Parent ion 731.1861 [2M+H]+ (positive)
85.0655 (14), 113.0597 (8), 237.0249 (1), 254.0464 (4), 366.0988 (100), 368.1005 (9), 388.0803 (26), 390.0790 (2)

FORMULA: C15H18F3NO4S
SMILES: CS(=O)(=O)c1cc(CNC(=O)C2CCOCC2)cc(C(F)(F)F)c1
INSTRUMENT: Bruker timsTOF Pro 2
COLLISION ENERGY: 20/40/60 eV combined
CCS: 242.6
